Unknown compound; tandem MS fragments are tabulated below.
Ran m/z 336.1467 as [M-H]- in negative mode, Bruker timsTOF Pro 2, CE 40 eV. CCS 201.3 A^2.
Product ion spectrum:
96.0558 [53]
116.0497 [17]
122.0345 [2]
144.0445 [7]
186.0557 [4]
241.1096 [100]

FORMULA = C18H19N5O2
SMILES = CC(=O)N1c2ccccc2CC1C(=O)Nc1cc(C)n(CCC#N)n1
